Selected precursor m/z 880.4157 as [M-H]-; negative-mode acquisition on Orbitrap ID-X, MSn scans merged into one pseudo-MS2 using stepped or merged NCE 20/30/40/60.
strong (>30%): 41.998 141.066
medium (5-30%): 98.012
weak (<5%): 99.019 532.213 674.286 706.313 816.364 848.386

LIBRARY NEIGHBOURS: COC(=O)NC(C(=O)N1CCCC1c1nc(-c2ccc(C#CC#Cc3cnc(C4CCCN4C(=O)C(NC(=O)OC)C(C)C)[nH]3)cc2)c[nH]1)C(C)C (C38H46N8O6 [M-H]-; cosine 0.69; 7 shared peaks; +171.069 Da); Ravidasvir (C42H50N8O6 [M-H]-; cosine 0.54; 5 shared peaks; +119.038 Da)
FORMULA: C49H55N9O7
FRAGMENTS: 848.386 C48H50N9O6-; 141.066 C6H9N2O2-; 41.998 CNO-
DIAGNOSTIC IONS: 41.998 = cyanate
CLASS: Amino acids, peptides, and analogues
SMILES: COC(=O)NC(C(=O)N1CCCC1c1ncc(-c2ccc3c(c2)OC(c2ccccc2)n2c-3cc3cc(-c4cnc(C5CCCN5C(=O)C(NC(=O)OC)C(C)C)[nH]4)ccc32)[nH]1)C(C)C
NAME: Elbasvir
